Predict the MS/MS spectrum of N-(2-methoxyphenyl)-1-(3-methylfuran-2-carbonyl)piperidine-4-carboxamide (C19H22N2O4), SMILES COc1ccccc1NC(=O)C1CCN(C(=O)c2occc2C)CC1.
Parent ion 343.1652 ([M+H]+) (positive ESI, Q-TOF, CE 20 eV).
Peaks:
<5% at m/z 124.076 [C7H10NO+], 138.056 [C7H8NO2+], 261.124 [C14H17N2O3+].
5-30% at m/z 109.029 [C6H5O2+], 112.076 [C6H10NO+], 343.166 [C19H23N2O4+].
>30% at m/z 192.102 [C11H14NO2+], 220.097 [C12H14NO3+].
